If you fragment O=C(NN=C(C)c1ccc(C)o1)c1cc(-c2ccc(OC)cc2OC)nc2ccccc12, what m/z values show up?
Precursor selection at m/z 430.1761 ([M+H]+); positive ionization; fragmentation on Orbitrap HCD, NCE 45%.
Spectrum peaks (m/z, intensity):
251.094: 343 C16H13NO2+; 263.082: 129 C16H11N2O2+; 265.110: 281 C17H15NO2+; 266.118: 654 C17H16NO2+; 291.077: 205 C17H11N2O3+; 291.113: 162 C18H15N2O2+; 292.085: 999 C17H12N2O3+; 307.108: 446 C18H15N2O3+
